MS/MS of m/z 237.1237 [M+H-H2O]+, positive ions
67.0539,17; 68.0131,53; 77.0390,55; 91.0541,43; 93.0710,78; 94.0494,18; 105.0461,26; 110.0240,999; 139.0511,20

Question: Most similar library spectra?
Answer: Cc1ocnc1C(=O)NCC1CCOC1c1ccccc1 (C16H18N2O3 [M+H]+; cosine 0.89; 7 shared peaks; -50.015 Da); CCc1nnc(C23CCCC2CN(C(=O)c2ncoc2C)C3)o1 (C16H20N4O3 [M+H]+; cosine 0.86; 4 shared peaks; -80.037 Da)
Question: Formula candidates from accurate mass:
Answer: C12H18N2O4 (+1.3 ppm), C10H20F2N2OS (+2.2 ppm), C13H14N6 (-4.0 ppm); 15 CHNOPSFCl formulas within 10 ppm
Question: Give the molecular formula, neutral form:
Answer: C12H18N2O4
Question: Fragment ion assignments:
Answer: 110.0240 C5H4NO2+, 93.0710 C7H9+, 91.0541 C7H7+, 77.0390 C6H5+, 68.0131 C3H2NO+
Question: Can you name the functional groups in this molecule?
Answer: carboxylic acid, amide
Question: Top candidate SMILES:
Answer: n1coc(C)c1C(=O)NCC(CC(C)C)C(=O)O
Question: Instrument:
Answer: Bruker timsTOF Pro 2
Question: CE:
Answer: 40 eV
Question: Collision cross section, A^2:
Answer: 157.6
